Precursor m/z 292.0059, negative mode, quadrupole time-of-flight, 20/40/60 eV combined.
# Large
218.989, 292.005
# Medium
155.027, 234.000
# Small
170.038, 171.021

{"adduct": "[M-H]-", "formula": "C10H12ClNO5S", "smiles": "COCc1cc(Cl)cc(S(=O)(=O)NCC(=O)O)c1"}
